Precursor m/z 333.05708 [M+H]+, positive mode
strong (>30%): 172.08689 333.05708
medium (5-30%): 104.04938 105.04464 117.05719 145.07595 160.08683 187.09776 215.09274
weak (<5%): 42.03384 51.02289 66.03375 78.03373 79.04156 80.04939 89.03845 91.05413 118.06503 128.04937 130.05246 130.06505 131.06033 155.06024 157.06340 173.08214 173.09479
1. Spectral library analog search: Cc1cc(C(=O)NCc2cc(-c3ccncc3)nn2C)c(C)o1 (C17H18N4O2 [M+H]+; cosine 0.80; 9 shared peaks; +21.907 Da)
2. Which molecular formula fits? C15H13ClN4OS
3. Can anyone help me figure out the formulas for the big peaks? 215.09274 C11H11N4O+; 187.09776 C10H11N4+; 173.09479 C10H11N3+; 172.08689 C10H10N3+; 160.08683 C9H10N3+
4. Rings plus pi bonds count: 11
5. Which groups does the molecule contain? amide; pyridine; thiophene; pyrazole; aryl chloride
6. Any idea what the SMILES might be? Cn1nc(-c2ccncc2)cc1CNC(=O)c1ccc(Cl)s1
7. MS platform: Orbitrap ID-X, MSn scans merged into one pseudo-MS2
8. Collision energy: stepped or merged NCE 20/40/60
